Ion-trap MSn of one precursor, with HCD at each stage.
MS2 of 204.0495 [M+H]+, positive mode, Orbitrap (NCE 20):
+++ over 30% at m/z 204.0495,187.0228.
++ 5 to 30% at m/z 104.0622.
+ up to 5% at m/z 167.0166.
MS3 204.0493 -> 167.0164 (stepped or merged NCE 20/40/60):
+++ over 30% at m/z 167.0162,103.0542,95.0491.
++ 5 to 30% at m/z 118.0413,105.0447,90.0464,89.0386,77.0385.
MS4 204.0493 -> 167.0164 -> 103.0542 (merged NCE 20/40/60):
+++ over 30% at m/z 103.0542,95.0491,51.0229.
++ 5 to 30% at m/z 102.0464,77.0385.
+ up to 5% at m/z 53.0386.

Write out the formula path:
C8H11FNO2S+ -(FH4N)-> C8H7O2S+ -(O2S)-> C8H7+
FORMULA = C8H10FNO2S
SMILES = NCCc1ccc(S(=O)(=O)F)cc1
